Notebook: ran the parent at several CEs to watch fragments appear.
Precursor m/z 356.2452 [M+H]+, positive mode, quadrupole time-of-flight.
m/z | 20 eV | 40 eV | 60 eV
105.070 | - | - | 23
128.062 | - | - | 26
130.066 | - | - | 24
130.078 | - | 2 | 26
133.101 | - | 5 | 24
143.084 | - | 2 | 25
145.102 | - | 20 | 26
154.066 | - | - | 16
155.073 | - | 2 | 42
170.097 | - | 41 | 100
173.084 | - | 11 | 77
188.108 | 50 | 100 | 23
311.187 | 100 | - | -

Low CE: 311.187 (C18H23N4O+) most intense. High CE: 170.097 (C12H12N+) most intense.
- Base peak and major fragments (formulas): 311.187 C18H23N4O+, 188.108 C12H14NO+, 173.084 C9H9N4+, 170.097 C12H12N+, 155.073 C11H9N+, 154.066 C11H8N+, 145.102 C11H13+, 143.084 C11H11+
- Which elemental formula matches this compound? C20H29N5O
- Structure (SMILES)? Cc1cc(C)c2c(c1)CCN(C(=O)NCC(c1cnn(C)c1)N(C)C)C2
